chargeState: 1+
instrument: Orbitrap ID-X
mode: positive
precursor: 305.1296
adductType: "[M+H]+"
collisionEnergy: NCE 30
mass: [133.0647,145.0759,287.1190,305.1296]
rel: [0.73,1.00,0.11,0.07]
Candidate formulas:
C8H21FN4O5S (+2.2 ppm), C10H18FN6O2P (+3.4 ppm), C13H18F2N2O4 (-3.7 ppm), C19H16N2O2 (+3.8 ppm); 21 CHNOPSFCl formulas within 5 ppm
What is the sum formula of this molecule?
C19H16N2O2
Composition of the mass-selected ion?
C19H17N2O2+
Top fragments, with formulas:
287.1190 C19H15N2O+; 145.0759 C9H9N2+; 133.0647 C9H9O+
Characteristic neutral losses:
H2O (water) to 287.1190
Structural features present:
amide, benzene ring, pyridine
What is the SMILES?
O=C(Cc1ccc2c(c1)CCO2)Nc1cccc2cccnc12
